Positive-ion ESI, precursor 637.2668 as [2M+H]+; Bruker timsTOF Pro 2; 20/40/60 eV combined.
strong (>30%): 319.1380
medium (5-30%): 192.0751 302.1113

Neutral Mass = 318.1304
Formula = C13H17F3N4O2
Fragments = 319.1380 C13H18F3N4O2+; 302.1113 C13H15F3N3O2+
Smiles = NCC1CCC(C(=O)N2CCc3[nH]nc(C(F)(F)F)c3C2)O1
